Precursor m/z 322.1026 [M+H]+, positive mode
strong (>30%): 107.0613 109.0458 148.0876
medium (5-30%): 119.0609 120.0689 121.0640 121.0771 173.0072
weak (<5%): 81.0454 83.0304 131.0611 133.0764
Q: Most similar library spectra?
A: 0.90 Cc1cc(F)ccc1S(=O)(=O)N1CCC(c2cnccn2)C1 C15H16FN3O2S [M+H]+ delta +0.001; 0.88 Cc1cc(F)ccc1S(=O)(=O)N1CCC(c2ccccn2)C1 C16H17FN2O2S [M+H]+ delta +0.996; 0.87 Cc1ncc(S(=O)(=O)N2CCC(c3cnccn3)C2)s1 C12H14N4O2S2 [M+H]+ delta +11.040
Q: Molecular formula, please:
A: C15H16FN3O2S
Q: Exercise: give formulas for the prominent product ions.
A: 173.0072 C7H6FO2S+; 133.0764 C8H9N2+; 119.0609 C7H7N2+; 109.0458 C7H6F+
Q: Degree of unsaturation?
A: 9
Q: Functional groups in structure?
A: sulfonamide, benzene ring, pyrrolidine, pyrimidine, aryl fluoride
Q: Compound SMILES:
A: Cc1cc(F)ccc1S(=O)(=O)N1CCC(c2ncccn2)C1
Q: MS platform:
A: Bruker timsTOF Pro 2
Q: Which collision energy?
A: 40 eV
Q: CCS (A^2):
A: 167.1
